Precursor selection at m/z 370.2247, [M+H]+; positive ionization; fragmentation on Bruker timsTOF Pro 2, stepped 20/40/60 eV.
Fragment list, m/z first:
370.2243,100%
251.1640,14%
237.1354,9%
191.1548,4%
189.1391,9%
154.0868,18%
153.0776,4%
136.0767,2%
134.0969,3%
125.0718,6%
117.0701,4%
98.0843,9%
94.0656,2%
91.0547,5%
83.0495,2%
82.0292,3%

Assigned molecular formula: C20H27N5O2. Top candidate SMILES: CN1CCN(C(=O)c2cn(C3CCOCC3)nn2)CC1Cc1ccccc1.
